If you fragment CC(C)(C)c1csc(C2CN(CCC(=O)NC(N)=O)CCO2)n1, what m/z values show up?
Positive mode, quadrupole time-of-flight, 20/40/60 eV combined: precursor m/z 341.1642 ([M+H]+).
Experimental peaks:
98.0243 23
98.0611 23
127.0509 34
143.0824 38
153.0612 37
168.0849 195
169.0623 573
239.1222 125
298.1590 36
324.1390 999
341.1651 48
